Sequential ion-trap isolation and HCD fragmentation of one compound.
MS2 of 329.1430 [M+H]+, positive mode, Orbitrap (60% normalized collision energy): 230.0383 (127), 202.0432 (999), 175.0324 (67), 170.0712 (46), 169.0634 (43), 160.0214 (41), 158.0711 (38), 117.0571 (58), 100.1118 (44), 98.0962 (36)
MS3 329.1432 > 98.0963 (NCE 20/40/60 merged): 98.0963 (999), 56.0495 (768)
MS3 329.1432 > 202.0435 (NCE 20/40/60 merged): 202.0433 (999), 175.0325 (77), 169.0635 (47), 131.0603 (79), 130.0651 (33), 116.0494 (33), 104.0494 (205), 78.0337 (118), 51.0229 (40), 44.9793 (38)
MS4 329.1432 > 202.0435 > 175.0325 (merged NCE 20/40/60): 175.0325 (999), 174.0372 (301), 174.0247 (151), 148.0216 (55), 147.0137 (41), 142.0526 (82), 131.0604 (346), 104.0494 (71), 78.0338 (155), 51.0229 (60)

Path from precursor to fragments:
C17H21N4OS+ -(C11H9N3OS)-> C6H12N+
C17H21N4OS+ -(C7H13NO)-> C10H8N3S+ -(CHN)-> C9H7N2S+
1. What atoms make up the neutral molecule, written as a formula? C17H20N4OS
2. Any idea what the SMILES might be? CC1CCN(C(=O)CSc2ccc(-c3cccnc3)nn2)CC1
